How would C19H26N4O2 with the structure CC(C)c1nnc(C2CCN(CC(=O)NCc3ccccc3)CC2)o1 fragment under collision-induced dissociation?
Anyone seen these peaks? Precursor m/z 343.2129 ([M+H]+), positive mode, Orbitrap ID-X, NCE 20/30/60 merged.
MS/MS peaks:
strong (>30%): 208.1444 343.2123 96.0807
medium (5-30%): 165.1023 287.1506 243.1604 91.0539
weak (<5%): 139.0866
